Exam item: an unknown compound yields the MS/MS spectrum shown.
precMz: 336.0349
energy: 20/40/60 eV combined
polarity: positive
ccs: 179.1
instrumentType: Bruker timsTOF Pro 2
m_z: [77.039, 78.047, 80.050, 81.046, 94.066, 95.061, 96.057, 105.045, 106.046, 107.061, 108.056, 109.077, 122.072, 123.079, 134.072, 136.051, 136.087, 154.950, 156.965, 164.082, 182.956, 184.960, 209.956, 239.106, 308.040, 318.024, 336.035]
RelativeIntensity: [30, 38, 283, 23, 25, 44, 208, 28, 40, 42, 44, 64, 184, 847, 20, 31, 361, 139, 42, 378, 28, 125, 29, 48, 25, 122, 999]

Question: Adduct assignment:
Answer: [M+H]+
Question: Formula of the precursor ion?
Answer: C14H15BrN3O2+
Question: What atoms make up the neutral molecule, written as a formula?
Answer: C14H14BrN3O2
Question: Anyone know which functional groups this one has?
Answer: amide; benzene ring; pyrazole; aryl bromide
Question: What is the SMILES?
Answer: O=C(COc1ccc(Br)cc1)Nc1cc(C2CC2)n[nH]1
